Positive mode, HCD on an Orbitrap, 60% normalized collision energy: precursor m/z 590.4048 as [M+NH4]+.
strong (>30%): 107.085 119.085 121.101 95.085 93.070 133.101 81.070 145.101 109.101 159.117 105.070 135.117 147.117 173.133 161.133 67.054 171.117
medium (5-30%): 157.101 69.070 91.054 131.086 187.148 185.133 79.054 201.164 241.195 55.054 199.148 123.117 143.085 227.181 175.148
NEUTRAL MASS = 572.3713
FORMULA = C34H52O7
FRAGMENTS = 121.101 C9H13+, 119.085 C9H11+, 107.085 C8H11+
CLASS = Prenol lipids / Triterpenoids
SMILES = O=C(CC(=O)O)OC1CCC2(C)C3=C(CCC2C1(C)C)C1(C)CCC(C(C)CCC(=C)C(C)C(=O)O)C1(C)C(O)C3
REPORTED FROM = Piptoporus betulinus
